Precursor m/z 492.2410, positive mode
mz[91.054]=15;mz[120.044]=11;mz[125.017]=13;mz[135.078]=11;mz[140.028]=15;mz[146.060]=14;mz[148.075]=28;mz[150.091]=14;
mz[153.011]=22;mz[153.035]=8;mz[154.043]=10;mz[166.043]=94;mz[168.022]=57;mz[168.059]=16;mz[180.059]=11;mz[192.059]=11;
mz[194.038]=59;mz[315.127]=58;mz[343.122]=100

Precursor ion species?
[M+H]+
Deduce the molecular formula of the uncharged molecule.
C27H33N5O2S
Identify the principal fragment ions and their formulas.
343.122 C17H19N4O2S+; 194.038 C8H8N3OS+; 166.043 C7H8N3S+
Diagnostic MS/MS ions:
91.054 = benzyl/tropylium
Unsaturation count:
14
Name:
2-({6-[4-(2-METHOXYPHENYL)PIPERAZIN-1-YL]PYRIMIDIN-4-YL}SULFANYL)-N-(4-PHENYLBUTAN-2-YL)ACETAMIDE
Structure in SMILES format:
COc1ccccc1N1CCN(c2cc(SCC(=O)NC(C)CCc3ccccc3)ncn2)CC1
MS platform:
Orbitrap ID-X
Energy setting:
NCE 60
